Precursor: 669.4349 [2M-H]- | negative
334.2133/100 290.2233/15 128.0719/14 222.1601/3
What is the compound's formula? C18H29N3O3. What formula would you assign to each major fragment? 334.2133 C18H28N3O3-; 290.2233 C17H28N3O-; 128.0719 C6H10NO2-. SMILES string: Cc1nn(CC(C)C)c(C)c1CCC(=O)N1CCCC(C(=O)O)C1. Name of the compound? 1-{3-[3,5-dimethyl-1-(2-methylpropyl)-1H-pyrazol-4-yl]propanoyl}piperidine-3-carboxylic acid. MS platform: Bruker timsTOF Pro 2. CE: stepped 20/40/60 eV. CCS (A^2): 259.9.
